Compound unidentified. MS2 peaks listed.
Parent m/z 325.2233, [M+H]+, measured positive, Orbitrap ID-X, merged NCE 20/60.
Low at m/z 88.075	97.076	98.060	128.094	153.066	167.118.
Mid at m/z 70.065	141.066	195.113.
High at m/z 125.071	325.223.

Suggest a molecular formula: C16H28N4O3
Inferred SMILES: O=C1C2CCCN2C(=O)N1CCCCN1CCN(CCO)CC1
Structure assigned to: 2-{4-[4-(2-hydroxyethyl)-1-piperazinyl]butyl}tetrahydro-1H-pyrrolo[1,2-c]imidazole-1,3(2H)-dione
